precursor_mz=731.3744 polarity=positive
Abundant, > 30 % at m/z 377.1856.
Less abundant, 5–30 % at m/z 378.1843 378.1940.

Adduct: [2M+Na]+
Formula: C21H26N2O3
Instrument: Bruker timsTOF Pro 2
Collision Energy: 20 eV
Ccs: 276.2
